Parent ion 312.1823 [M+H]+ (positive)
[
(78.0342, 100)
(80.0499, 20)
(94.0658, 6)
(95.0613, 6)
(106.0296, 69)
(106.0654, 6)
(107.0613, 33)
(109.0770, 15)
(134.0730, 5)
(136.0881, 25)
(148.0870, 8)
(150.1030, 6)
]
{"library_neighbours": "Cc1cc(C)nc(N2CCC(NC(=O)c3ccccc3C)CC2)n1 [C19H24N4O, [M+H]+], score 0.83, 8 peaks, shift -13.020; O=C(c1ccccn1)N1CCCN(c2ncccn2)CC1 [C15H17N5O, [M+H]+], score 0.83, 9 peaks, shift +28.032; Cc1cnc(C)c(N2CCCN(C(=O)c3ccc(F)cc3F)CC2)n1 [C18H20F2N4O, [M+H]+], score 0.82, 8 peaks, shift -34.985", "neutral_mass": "311.1746", "formula": "C17H21N5O", "groups": "amide, pyridine", "smiles": "Cc1cnc(C)c(N2CCCN(C(=O)c3ccncc3)CC2)n1", "instrument": "Bruker timsTOF Pro 2", "collision_energy": "60 eV", "ccs": "170.6"}
